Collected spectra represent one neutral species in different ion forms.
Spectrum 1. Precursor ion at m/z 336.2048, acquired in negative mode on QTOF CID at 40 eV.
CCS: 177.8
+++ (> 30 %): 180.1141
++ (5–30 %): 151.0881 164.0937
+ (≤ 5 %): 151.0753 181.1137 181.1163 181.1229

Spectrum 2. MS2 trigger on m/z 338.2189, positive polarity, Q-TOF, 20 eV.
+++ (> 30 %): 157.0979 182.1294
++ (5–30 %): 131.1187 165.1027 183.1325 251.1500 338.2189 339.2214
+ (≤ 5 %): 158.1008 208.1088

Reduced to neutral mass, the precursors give 337.2121 from 336.2048 as [M-H]-, 337.2116 from 338.2189 as [M+H]+.
Formula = C16H27N5O3
Fragments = from the [M+H]+ precursor, 251.1500 C12H19N4O2+, 182.1294 C9H16N3O+, 165.1027 C9H13N2O+, 157.0979 C7H13N2O2+, 131.1187 C6H15N2O+
Smiles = CCc1n[nH]c(=O)c(CNC(=O)NCCN2CCOCC2)c1CC
